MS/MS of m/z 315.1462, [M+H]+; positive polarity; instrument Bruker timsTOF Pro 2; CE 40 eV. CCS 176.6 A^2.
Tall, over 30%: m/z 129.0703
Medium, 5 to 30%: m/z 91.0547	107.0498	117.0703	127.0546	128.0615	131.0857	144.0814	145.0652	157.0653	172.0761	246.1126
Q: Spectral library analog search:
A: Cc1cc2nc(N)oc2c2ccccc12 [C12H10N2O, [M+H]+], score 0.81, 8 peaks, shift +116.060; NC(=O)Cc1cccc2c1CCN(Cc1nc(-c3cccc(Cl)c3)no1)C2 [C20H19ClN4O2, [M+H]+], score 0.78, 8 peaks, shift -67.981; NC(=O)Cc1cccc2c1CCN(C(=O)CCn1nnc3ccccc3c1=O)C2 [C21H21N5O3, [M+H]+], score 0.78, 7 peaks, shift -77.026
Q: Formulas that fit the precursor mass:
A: C9H24ClN6O2P (+0.7 ppm), C16H18N4O3 (+3.3 ppm), C16H18F4N2 (-5.4 ppm), C11H24F2N4S2 (-6.8 ppm), C14H28Cl2O3 (-8.4 ppm); 40 CHNOPSFCl formulas within 10 ppm
Q: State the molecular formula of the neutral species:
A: C16H18N4O3
Q: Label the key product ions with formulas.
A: 157.0653 C11H9O+, 129.0703 C10H9+, 91.0547 C7H7+
Q: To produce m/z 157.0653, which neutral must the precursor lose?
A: C5H10N4O2
Q: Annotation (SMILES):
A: c1ccccc1C1CN(C(=O)CCn2ccnn2)CC1C(=O)O
